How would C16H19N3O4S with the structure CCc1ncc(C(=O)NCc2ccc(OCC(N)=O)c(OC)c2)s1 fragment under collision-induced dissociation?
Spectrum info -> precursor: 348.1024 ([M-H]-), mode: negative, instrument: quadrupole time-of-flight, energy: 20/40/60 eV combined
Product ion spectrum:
strong (>30%): 112.0225 [C5H6NS-]
medium (5-30%): 348.1034 [C16H18N3O4S-] 162.0555 [C9H8NO2-] 135.0321 [C7H5NO2-] 150.0559 [C8H8NO2-] 192.0661 [C10H10NO3-] 177.0433 [C9H7NO3-] 155.0279 [C6H7N2OS-]
weak (<5%): 150.0527 148.0400 [C8H6NO2-] 203.0448 [C10H7N2O3-] 235.0715 [C11H11N2O4-] 180.0661 [C9H10NO3-] 176.0325 102.0360 [C7H4N-]
Collision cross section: 191.4
